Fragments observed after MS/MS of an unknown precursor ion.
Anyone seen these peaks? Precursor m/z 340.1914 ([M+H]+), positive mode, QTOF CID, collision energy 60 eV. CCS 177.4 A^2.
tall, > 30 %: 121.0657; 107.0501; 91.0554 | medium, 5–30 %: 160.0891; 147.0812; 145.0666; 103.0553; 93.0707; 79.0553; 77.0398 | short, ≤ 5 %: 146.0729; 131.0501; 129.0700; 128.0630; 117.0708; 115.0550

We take [M+H]+, so the intact neutral weighs 340.1914 - 1.0073 = 339.1841 Da.
Taking C21H25NO3 from the 32 candidates at 10 ppm (+2.0 ppm error, RDBE 10).
Which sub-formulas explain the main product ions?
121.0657 C8H9O+, loss of C13H17NO2
107.0501 C7H7O+, loss of C14H19NO2
103.0553 C8H7+, loss of C13H19NO3
93.0707 C7H9+, loss of C14H17NO3
91.0554 C7H7+, loss of C14H19NO3; benzyl/tropylium
79.0553 C6H7+, loss of C15H19NO3
77.0398 C6H5+, loss of C15H21NO3; phenyl
Interpreted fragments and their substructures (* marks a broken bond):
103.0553 *CCc1ccccc1*
Conclusion: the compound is C1CCN(C(=O)CCc2ccccc2O)C1Cc1ccccc1OC, formula C21H25NO3.
Why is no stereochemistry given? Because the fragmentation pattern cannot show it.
